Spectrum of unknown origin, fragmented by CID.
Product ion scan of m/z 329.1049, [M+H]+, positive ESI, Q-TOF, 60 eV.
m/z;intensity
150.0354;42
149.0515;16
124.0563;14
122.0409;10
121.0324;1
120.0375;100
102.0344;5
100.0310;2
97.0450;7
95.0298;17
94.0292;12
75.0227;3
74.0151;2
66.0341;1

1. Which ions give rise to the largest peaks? 150.0354 C8H5FNO+, 149.0515 C8H6FN2+, 95.0298 C6H4F+
2. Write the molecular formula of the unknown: C16H13FN4O3
3. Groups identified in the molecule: amide, phenol, benzene ring, pyridine, aryl fluoride
4. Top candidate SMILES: Cc1nc(C(NC(=O)c2ncccc2O)c2ccccc2F)no1
